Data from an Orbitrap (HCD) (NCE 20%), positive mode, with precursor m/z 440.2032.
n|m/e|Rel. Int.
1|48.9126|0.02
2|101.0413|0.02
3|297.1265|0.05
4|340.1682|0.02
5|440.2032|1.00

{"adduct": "[M+H]+", "candidate_formulas": "C21H33N3O3S2 (-0.9 ppm), C13H26F5N7O4 (-1.6 ppm), C21H31ClFN5S (-3.1 ppm), C24H27ClFN5 (+4.6 ppm); 68 CHNOPSFCl formulas within 5 ppm", "formula": "C21H33N3O3S2", "fragments": "297.1265 C14H21N2O3S+", "name": "N,N-diethyl-4-[4-(thian-4-yl)-1,4-diazepane-1-carbonyl]benzene-1-sulfonamide", "smiles": "CCN(CC)S(=O)(=O)c1ccc(C(=O)N2CCCN(C3CCSCC3)CC2)cc1"}
